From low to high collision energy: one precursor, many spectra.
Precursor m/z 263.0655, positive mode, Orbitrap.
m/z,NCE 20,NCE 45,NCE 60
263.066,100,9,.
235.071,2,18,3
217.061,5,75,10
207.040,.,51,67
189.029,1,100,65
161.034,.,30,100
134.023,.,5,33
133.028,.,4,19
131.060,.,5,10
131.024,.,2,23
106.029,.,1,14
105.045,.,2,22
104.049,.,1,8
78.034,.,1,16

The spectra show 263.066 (C12H11N2O5+) as the strongest signal at low energy, with 161.034 (C8H5N2O2+) taking its place at high energy.
1. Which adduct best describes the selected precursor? [M+H]+
2. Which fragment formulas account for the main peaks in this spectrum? 235.071 C11H11N2O4+, 217.061 C11H9N2O3+, 207.040 C9H7N2O4+, 189.029 C9H5N2O3+, 161.034 C8H5N2O2+
3. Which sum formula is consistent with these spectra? C12H10N2O5
4. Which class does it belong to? Organoheterocyclic compounds > Diazanaphthalenes > Benzodiazines
5. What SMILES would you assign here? CCn1nc(C(=O)O)c(=O)c2cc3c(cc21)OCO3
6. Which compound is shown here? cinoxacin
